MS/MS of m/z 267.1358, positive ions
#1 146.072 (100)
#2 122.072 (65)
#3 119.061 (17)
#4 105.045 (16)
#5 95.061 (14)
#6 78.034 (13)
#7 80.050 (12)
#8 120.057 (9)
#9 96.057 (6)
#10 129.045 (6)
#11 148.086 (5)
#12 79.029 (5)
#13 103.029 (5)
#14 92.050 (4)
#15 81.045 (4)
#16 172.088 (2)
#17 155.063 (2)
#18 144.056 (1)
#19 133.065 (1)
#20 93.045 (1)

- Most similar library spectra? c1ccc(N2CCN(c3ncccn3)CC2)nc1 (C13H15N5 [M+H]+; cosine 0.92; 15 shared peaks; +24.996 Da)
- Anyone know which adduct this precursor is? [M+H]+
- Monoisotopic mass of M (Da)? 266.1280
- Which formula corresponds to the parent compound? C14H14N6
- Determine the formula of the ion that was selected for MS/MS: C14H15N6+
- Formula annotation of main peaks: 146.072 C8H8N3+; 122.072 C6H8N3+; 120.057 C6H6N3+; 119.061 C7H7N2+; 105.045 C6H5N2+; 96.057 C4H6N3+; 80.050 C5H6N+; 78.034 C5H4N+
- SMILES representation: N#Cc1cccnc1N1CCN(c2ncccn2)CC1
- Instrument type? Bruker timsTOF Pro 2
- Collision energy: 40 eV
- CCS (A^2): 157.0
